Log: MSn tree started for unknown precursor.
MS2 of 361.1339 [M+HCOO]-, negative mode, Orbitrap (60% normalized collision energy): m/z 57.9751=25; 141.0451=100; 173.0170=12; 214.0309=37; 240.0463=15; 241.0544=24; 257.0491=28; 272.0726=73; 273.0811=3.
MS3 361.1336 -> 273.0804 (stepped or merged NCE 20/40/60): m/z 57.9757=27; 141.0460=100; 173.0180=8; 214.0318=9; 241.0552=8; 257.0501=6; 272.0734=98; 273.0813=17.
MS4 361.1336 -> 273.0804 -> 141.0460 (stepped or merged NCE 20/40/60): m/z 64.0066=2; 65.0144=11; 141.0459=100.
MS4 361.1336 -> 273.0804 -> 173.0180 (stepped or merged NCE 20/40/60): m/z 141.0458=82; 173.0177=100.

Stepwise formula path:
C17H21N4O3S- -(C4H8O2)-> C13H13N4OS-
FORMULA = C16H20N4OS
SMILES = COCCn1c(SC(C)C)nnc1-c1c[nH]c2ccccc12
